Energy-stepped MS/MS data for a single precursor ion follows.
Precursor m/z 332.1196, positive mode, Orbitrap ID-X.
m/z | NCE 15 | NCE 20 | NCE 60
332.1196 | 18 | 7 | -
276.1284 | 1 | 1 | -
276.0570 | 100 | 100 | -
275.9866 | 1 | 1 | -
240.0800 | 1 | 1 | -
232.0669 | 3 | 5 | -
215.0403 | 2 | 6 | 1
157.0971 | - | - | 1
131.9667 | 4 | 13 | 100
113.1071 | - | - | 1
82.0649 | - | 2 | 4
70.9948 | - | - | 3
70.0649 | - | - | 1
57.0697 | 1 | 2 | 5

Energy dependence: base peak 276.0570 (C10H15ClN3O2S+) at low CE -> 131.9667 (C4H3ClNS+) at high CE.
ADDUCT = [M+H]+
FORMULA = C14H22ClN3O2S
SMILES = CC(C)(C)OC(=O)NC1CCN(Cc2cnc(Cl)s2)CC1
